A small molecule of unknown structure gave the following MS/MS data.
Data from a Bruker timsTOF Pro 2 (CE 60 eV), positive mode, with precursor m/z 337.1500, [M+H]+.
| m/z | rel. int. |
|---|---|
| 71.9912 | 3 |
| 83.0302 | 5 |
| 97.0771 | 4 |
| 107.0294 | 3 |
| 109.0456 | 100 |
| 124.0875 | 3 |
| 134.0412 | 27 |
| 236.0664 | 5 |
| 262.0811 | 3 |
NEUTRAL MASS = 336.1420
DIAGNOSTIC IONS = 109.0456 = fluorobenzyl
FORMULA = C16H21FN4OS
RDBE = 8
GROUPS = methoxy, tertiary amine, aniline nitrogen, benzene ring, piperazine, aryl fluoride
SMILES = COCCN1CCN(c2nnc(Cc3ccc(F)cc3)s2)CC1
